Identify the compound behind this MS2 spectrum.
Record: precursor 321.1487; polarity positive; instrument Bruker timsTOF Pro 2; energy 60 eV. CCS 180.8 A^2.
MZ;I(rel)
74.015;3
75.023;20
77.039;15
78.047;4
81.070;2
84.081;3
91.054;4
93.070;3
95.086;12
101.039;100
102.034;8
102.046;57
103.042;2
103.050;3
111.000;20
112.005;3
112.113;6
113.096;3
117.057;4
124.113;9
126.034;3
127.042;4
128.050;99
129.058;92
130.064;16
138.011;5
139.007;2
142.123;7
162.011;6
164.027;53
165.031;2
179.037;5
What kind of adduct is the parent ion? [M+H]+
Exact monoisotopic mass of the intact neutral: 320.1404
Best-matching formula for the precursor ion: C16H22ClN4O+
Fragment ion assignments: 111.000 C6H4Cl+; 77.039 C6H5+; 75.023 C6H3+
What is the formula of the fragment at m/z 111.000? C6H4Cl+
What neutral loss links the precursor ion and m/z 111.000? C10H18N4O
Which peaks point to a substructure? 77.039 = phenyl
Q: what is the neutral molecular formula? C16H21ClN4O
From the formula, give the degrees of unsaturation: 8
Substructures: alcohol; tertiary amine; benzene ring; pyrrolidine; aryl chloride
What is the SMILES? c1cc(Cl)ccc1-n1cc(CN2CCCC2(CC)CO)nn1
